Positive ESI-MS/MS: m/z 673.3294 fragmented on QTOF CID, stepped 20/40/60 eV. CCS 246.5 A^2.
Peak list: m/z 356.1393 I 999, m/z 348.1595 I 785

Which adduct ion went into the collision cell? [2M+Na]+
Suggest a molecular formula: C17H24FNO4
